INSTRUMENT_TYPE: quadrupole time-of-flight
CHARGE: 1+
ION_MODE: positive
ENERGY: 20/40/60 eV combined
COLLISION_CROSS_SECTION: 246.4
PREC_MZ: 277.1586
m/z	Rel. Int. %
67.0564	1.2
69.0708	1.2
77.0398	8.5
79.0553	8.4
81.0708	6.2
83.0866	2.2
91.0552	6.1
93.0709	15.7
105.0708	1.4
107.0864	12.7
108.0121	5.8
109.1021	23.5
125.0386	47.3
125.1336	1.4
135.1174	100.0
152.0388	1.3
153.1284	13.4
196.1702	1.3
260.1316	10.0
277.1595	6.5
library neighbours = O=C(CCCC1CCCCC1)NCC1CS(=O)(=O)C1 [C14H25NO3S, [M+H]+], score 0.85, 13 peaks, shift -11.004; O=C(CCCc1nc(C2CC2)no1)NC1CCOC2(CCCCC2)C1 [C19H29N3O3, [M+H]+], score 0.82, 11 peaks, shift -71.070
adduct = [M+H]+
formula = C12H24N2O3S
smiles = CC(CC(=O)NCCS(N)(=O)=O)C1CCCCC1
